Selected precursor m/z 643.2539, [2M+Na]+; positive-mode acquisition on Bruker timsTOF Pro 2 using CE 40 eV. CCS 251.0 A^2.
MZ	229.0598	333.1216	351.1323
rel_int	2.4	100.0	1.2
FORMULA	C18H18N2O3
FRAGMENTS	333.1216 C18H18N2NaO3+
SMILES	COC(=O)c1ccc(C(=O)NC2CCC2c2ccccc2)cn1
